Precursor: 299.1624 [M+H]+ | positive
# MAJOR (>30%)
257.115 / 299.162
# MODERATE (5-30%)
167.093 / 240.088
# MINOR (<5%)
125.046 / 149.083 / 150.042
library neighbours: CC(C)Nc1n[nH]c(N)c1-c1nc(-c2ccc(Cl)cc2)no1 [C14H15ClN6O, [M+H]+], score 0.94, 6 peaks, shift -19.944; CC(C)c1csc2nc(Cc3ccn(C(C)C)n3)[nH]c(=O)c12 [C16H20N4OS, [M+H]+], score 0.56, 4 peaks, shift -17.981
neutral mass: 298.1542
candidate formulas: C15H18N6O (+3.1 ppm), C20H20F2 (+6.1 ppm), C13H28FO2PS (+6.6 ppm); 30 CHNOPSFCl formulas within 10 ppm
formula: C15H18N6O
precursor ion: C15H19N6O+
fragments: 257.115 C12H13N6O+, 240.088 C12H10N5O+
rdbe: 10
smiles: Cc1ccc(-c2noc(-c3c(NC(C)C)n[nH]c3N)n2)cc1
instrument: Bruker timsTOF Pro 2
collision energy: 20 eV
ccs: 177.6
